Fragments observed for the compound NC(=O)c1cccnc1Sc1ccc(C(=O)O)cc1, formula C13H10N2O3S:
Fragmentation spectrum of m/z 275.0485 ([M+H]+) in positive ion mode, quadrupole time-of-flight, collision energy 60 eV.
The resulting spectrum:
{"mz_array": [78.0338, 89.0389, 113.0383, 115.0544, 127.0545, 140.0497, 153.0576, 154.0660, 158.0182, 184.0217, 185.0288, 186.0363], "intensity_array": [13, 7, 6, 100, 8, 46, 15, 10, 13, 30, 34, 30], "assignment": ["C5H4N+", "C7H5+", "", "", "", "", "", "", "", "C11H6NS+", "", "C11H8NS+"]}
